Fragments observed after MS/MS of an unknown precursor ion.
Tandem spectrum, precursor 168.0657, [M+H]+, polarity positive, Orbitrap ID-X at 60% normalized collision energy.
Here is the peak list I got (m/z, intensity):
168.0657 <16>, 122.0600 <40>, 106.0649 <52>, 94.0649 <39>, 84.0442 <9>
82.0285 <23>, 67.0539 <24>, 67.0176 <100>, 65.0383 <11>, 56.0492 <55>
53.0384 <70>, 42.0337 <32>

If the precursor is [M+H]+, then M = 168.0657 - 1.0073 = 167.0584 Da.
The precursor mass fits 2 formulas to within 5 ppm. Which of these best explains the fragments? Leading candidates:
C8H9NO3 +1.1 ppm, 100%
C6H11F2NS +2.4 ppm, 40%
Fragment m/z 106.0649 (C7H8N+) is derivable from C8H9NO3 only; C6H11F2NS lacks the atoms for it.
The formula C8H9NO3 best accounts for the observed fragments, at +1.1 ppm and RDBE 5.
Major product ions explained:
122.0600 C7H8NO+, loss of formic acid (or H2O + CO) (CH2O2)
106.0649 C7H8N+, loss of CH2O3
94.0649 C6H8N+, loss of C2H2O3
Spectrum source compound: Cc1cc(=O)c(C(=O)O)cn1C, C8H9NO3.
